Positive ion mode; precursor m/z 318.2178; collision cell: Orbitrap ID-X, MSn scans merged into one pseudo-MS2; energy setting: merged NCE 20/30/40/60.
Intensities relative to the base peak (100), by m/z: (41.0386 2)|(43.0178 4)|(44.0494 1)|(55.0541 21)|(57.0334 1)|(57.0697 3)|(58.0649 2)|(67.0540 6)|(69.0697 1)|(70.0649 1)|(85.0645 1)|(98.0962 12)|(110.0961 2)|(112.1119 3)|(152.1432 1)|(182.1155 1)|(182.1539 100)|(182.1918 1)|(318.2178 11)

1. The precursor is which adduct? [M+H]+
2. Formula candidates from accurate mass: C18H27N3O2 (+0.6 ppm), C8H25F2N9O2 (+1.9 ppm), C15H28FN3O3 (-3.0 ppm), C16H32NO3P (-4.6 ppm); 7 CHNOPSFCl formulas within 5 ppm
3. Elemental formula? C18H27N3O2
4. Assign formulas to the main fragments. 182.1539 C11H20NO+, 98.0962 C6H12N+, 55.0541 C4H7+
5. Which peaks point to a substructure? 57.0697 = butyl cation
6. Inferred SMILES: C(C1CCOC1)N1CCC(COc2cc(C3CC3)ncn2)CC1
